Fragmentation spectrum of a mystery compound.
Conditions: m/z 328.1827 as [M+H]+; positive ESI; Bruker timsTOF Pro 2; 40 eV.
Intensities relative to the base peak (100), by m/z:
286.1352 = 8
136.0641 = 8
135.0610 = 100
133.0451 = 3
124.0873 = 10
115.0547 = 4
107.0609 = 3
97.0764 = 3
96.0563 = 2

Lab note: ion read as [M+H]+, so M = 328.1827 - 1.0073 = 327.1754 Da.
29 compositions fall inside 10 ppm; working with C19H22FN3O (+2.2 ppm; RDBE 10).
Consistent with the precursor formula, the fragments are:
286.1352 C16H17FN3O+, loss of propene (C3H6)
135.0610 C9H8F+, loss of C10H15N3O
133.0451 C9H6F+, loss of C10H17N3O
124.0873 C6H10N3+, loss of C13H13FO
115.0547 C9H7+, loss of C10H16FN3O
107.0609 C6H7N2+, loss of C13H16FNO
Portions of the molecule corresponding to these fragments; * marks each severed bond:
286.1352 *c1c(NC(=O)C2CCc3cc(F)ccc32)cnn1C(C)C
135.0610 *C1CCc2cc(F)ccc21
133.0451 *C1CCc2cc(F)ccc21
124.0873 *Nc1cnn(C(C)C)c1*
Confirmed: CC(C)n1ncc(NC(=O)C2CCc3cc(F)ccc32)c1C1CC1 (C19H22FN3O).
